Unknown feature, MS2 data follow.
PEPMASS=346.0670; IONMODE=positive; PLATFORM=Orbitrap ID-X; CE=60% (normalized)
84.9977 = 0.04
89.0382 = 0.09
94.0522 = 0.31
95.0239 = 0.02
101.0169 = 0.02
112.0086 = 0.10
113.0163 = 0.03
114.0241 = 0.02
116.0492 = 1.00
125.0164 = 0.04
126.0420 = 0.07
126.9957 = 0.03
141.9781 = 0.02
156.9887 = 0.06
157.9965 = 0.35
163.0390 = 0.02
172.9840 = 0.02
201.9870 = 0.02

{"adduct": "[M+H]+", "neutral_mass": "345.0606", "precursor_ion": "C16H16N3O2S2+", "fragments": "157.9965 C5H6N2S2+, 116.0492 C8H6N+, 89.0382 C7H5+", "formula": "C16H15N3O2S2", "groups": "ester, nitrile, thioether, benzene ring, pyrimidine", "smiles": "CCOC(=O)c1cnc(SC)nc1SCc1ccc(C#N)cc1"}
